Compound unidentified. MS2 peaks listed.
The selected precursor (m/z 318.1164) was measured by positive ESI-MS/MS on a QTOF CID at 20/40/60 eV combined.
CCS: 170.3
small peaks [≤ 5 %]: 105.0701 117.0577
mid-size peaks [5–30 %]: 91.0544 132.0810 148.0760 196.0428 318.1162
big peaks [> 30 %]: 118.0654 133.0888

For [M+H]+ the neutral molecule weighs 318.1164 - 1.0073 = 317.1091.
49 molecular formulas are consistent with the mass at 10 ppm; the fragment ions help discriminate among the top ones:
C10H19N7OS2 -0.4 ppm, 100%
C15H13F2N5O +1.0 ppm, 100%
C17H19NO3S +1.8 ppm, 100%
C18H12FN5 +4.6 ppm, 100%
Coverage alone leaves C17H19NO3S and C18H12FN5 tied. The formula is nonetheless C17H19NO3S (+1.8 ppm, RDBE 9).
Observed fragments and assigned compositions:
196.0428 C9H10NO2S+, loss of C8H10O
133.0888 C9H11N+, loss of C8H9O3S
132.0810 C9H10N+, loss of C8H10O3S
118.0654 C8H8N+, loss of C9H12O3S
91.0544 C7H7+, loss of C10H13NO3S; benzyl/tropylium
Fragment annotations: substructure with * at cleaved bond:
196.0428 *S(=O)(=O)N1c2ccccc2CC1C
133.0888 *N1c2ccccc2CC1C
132.0810 *N1c2ccccc2CC1C
118.0654 *C1Cc2ccccc2N1*
Taken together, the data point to COc1ccc(C)cc1S(=O)(=O)N1c2ccccc2CC1C (C17H19NO3S).
